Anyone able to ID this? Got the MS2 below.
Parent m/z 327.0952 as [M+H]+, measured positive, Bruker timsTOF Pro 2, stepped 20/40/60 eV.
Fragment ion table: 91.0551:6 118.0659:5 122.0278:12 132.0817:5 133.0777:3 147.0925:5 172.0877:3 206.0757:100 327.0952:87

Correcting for [M+H]+, the parent compound comes out at 327.0952 - 1.0073 = 326.0879 Da.
Formula: C13H18N4O2S2, +2.5 ppm, RDBE 7 (one of 82 candidates at 10 ppm).
Going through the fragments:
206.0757 C10H12N3S+, loss of C3H7NO2S
172.0877 C10H10N3+, loss of C3H9NO2S2
122.0278 C3H8NO2S+, loss of C10H11N3S
91.0551 C7H7+, loss of C6H12N4O2S2
Here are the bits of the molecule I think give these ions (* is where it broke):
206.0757 *Sc1nnc(-c2ccc(C)cc2)n1C
172.0877 *c1nnc(-c2ccc(C)cc2)n1C
122.0278 *CCNS(C)(=O)=O
91.0551 *c1ccc(C)cc1
These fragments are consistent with N-(2-{[4-methyl-5-(4-methylphenyl)-4H-1,2,4-triazol-3-yl]sulfanyl}ethyl)methanesulfonamide, C13H18N4O2S2 (Cc1ccc(-c2nnc(SCCNS(C)(=O)=O)n2C)cc1).
